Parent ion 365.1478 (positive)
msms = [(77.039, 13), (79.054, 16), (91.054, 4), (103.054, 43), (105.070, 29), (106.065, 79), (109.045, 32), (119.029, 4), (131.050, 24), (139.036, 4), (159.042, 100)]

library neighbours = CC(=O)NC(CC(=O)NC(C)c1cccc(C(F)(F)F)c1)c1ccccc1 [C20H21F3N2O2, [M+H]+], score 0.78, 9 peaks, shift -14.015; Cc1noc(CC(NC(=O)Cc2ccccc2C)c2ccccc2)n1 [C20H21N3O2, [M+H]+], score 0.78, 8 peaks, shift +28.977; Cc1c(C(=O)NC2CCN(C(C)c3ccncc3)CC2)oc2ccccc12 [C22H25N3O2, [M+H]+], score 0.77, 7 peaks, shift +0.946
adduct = [M+H]+
formula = C19H19F3N2O2
diagnostic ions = 91.054 = benzyl/tropylium; 77.039 = phenyl
smiles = CC(=O)NC(CC(=O)NCc1ccc(C(F)(F)F)cc1)c1ccccc1
name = 3-acetamido-3-phenyl-N-{[4-(trifluoromethyl)phenyl]methyl}propanamide
instrument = Bruker timsTOF Pro 2
collision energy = 60 eV
ccs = 190.2
